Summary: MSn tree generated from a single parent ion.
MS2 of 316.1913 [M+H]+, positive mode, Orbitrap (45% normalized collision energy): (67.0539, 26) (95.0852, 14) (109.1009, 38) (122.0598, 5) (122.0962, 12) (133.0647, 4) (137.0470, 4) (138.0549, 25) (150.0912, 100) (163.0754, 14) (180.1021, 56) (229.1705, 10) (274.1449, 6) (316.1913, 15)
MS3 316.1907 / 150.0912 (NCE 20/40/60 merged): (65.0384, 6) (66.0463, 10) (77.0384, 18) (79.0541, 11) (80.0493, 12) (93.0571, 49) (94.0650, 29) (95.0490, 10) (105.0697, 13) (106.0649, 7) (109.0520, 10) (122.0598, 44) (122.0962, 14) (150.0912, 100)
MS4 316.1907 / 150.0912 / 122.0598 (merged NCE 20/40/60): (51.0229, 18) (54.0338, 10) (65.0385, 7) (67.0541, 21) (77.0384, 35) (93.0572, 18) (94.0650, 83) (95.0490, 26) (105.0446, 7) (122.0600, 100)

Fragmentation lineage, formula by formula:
C19H26NO3+, minus C10H14O2 gives C9H12NO+, minus C2H4 gives C7H8NO+
formula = C19H25NO3
name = 2-bicyclo[2.2.1]hept-2-yl-N-(6-propyl-1,3-benzodioxol-5-yl)acetamide
smiles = CCCc1cc2c(cc1NC(=O)CC1CC3CCC1C3)OCO2
